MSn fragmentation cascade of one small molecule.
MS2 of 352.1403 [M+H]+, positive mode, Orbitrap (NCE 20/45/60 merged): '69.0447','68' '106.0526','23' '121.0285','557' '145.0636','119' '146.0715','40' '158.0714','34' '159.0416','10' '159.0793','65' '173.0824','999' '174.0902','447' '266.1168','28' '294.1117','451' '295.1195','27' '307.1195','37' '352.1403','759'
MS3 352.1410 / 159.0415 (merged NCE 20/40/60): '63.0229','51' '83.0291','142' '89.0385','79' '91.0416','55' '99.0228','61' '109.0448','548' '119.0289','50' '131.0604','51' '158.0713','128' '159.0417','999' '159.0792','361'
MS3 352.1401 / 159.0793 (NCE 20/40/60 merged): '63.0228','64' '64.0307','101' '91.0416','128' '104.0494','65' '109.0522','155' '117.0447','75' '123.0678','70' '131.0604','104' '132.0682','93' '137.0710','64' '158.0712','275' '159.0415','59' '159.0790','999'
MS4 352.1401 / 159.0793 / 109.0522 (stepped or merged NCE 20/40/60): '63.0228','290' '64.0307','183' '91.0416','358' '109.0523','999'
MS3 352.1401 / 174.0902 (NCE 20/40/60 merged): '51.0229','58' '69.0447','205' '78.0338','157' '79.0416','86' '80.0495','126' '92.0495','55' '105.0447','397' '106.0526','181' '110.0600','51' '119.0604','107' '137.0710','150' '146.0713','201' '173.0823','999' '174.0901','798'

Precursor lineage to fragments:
C18H18N5O3+, minus C9H9N2O3 gives C9H9N3+
C18H18N5O3+, minus C9H8NO3 gives C9H10N4+
State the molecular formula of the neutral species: C18H17N5O3. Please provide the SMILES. NC(=O)COc1ccc(C(=O)NCc2ccnc(-n3ccnc3)c2)cc1.
